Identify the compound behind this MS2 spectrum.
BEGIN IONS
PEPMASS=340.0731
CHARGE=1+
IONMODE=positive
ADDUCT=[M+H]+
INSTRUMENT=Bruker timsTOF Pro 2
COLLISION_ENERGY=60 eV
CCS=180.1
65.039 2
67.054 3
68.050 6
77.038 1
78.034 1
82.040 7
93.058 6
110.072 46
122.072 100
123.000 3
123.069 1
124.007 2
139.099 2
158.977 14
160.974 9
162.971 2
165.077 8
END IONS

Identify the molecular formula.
C14H15Cl2N5O
In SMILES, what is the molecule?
c1(Cl)ccc(CNC(=O)NCc2nnc3n2CCC3)c(Cl)c1
